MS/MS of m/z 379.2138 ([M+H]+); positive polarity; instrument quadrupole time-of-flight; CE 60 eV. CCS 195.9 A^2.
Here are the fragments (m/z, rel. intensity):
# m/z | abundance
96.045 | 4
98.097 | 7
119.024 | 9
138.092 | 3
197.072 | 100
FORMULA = C22H26N4O2
NAME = 4-(2-oxopyrrolidin-1-yl)-N-(2-phenylpyridin-4-yl)azepane-1-carboxamide
SMILES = O=C(Nc1ccnc(-c2ccccc2)c1)N1CCCC(N2CCCC2=O)CC1
